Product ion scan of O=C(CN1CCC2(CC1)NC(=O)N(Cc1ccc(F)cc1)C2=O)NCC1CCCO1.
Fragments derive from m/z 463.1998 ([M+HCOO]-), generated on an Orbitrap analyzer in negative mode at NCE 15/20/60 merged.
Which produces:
peakList = [(417.194,100,"C21H26FN4O4-"),(41.998,19,"CNO-"),(288.114,15),(223.144,10,"C12H19N2O2-"),(231.093,9),(260.083,6),(157.097,5),(229.077,4)]
